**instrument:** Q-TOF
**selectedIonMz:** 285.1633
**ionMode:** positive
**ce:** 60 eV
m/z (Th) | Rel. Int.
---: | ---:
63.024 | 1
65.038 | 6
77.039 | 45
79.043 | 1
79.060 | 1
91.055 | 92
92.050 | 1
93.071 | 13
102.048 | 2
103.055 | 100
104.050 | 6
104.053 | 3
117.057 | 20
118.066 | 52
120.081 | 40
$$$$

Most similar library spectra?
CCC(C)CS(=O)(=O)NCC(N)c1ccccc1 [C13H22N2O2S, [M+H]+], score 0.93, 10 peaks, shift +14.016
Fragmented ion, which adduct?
[M+H]+
Neutral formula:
C14H24N2O2S
Best-matching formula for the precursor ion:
C14H25N2O2S+
Can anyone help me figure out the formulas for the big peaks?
120.081 C8H10N+, 118.066 C8H8N+, 117.057 C8H7N+, 104.050 C7H6N+, 103.055 C8H7+, 93.071 C7H9+, 91.055 C7H7+, 77.039 C6H5+
Fingerprint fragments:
91.055 = benzyl/tropylium, 77.039 = phenyl
Structural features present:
primary amine, sulfonamide, benzene ring
Compound:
N-(2-amino-2-phenylethyl)-3,3-dimethylbutane-1-sulfonamide
Annotation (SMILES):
CC(C)(C)CCS(=O)(=O)NCC(N)c1ccccc1
